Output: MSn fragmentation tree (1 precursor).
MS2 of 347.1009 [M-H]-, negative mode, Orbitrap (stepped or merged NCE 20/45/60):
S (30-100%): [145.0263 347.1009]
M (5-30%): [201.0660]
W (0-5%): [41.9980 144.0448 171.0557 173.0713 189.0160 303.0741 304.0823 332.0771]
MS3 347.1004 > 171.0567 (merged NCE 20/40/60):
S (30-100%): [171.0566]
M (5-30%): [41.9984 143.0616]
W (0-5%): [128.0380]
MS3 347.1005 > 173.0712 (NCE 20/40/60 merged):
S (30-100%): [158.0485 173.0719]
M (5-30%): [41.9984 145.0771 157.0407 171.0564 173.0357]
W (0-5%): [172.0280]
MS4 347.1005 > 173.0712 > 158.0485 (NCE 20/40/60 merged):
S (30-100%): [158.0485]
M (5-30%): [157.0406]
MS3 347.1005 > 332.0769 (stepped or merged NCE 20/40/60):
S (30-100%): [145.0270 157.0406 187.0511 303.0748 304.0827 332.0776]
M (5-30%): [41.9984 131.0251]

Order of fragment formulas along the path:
C18H14F3N2O2- -(C8H7F3O)-> C10H7N2O-
C18H14F3N2O2- -(C8H5F3O)-> C10H9N2O- -(CH3)-> C9H6N2O-
C18H14F3N2O2- -(CH3)-> C17H11F3N2O2-
{"formula": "C18H15F3N2O2", "smiles": "CN1C(=O)CCc2cc(NC(=O)c3ccc(C(F)(F)F)cc3)ccc21"}
